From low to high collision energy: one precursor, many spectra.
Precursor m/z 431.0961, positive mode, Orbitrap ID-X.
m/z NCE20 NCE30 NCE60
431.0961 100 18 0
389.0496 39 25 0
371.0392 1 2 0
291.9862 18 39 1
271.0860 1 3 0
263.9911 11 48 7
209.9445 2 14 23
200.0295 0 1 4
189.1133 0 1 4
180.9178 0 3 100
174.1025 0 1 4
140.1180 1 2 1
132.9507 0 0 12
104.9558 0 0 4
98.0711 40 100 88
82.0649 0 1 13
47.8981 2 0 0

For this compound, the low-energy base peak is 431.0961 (C17H24ClN4O3S2+) and the high-energy base peak is 180.9178 (C4H2ClO2S2+).
{"adduct": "[M+H]+", "fragments": "389.0496 C14H18ClN4O3S2+, 291.9862 C10H11ClNO3S2+, 263.9911 C9H11ClNO2S2+, 209.9445 C5H5ClNO2S2+, 180.9178 C4H2ClO2S2+, 98.0711 C4H8N3+, 82.0649 C5H8N+", "formula": "C17H23ClN4O3S2", "smiles": "Cc1cc(NC(=O)C2CCN(S(=O)(=O)c3ccc(Cl)s3)CC2)n(C(C)C)n1"}
